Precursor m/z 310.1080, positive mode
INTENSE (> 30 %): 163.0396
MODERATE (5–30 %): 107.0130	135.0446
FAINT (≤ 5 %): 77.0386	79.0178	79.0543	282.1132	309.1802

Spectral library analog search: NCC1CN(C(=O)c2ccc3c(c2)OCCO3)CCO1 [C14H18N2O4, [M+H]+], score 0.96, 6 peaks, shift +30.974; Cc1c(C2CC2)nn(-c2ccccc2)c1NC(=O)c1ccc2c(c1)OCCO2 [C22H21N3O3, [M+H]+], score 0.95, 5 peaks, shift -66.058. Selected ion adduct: [M+H-NH3]+. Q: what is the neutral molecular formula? C18H18N2O4. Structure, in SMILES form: NC(=O)C(Cc1ccccc1)NC(=O)c1ccc2c(c1)OCCO2. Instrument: Bruker timsTOF Pro 2. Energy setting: stepped 20/40/60 eV. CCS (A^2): 169.2.
